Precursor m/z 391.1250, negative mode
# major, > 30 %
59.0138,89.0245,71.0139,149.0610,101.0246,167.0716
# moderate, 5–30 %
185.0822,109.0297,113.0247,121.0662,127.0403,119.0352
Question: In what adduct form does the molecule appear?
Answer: [M-H]-
Question: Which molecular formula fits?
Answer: C16H24O11
Question: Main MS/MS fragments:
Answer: 89.0245 C3H5O3-; 71.0139 C3H3O2-; 59.0138 C2H3O2-
Question: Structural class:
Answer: Prenol lipids
Question: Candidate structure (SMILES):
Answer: CC1(O)CC(O)C2C(C(=O)O)=COC(OC3OC(CO)C(O)C(O)C3O)C21
Question: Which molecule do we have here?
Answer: Shanzhiside
Question: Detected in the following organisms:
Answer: Gardenia jasminoides, Barleria lupulina, Phlomoides hamosa, Castilleja integra and others
Question: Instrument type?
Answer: Orbitrap ID-X
Question: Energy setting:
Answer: NCE 45%
